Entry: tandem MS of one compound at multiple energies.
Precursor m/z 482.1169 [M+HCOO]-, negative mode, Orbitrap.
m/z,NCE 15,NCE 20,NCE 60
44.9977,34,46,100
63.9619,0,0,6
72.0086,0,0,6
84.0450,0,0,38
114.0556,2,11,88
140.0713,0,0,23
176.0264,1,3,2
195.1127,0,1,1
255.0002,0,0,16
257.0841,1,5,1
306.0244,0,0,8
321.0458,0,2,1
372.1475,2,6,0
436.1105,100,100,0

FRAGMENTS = 436.1105 C20H23ClN3O4S-, 255.0002 C10H8ClN2O2S-, 140.0713 C7H10NO2-, 114.0556 C5H8NO2-, 84.0450 C4H6NO-
FORMULA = C20H24ClN3O4S
SMILES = CC1=C(c2cccc(Cl)c2)S(=O)(=O)N=C1N1CCC(NC(=O)C2CCCO2)CC1
NAME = N-{1-[5-(3-CHLOROPHENYL)-4-METHYL-1,1-DIOXIDO-3-ISOTHIAZOLYL]-4-PIPERIDINYL}TETRAHYDRO-2-FURANCARBOXAMIDE
